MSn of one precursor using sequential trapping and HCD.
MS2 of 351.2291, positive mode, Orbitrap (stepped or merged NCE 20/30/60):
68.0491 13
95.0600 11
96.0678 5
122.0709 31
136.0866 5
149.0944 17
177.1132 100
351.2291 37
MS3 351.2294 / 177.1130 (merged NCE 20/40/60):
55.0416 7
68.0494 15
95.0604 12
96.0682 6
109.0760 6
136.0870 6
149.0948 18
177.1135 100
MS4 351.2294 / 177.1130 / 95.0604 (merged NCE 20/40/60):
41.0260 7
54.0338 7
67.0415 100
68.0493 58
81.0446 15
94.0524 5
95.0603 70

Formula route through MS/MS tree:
C20H27N6+, minus C11H14N2 gives C9H13N4+
Question: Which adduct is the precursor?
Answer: [M+H]+
Question: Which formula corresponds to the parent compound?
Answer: C20H26N6
Question: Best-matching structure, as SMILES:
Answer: CC(C)(C)c1nc2ccccc2n1C1CN(Cc2nnc3n2CCC3)C1
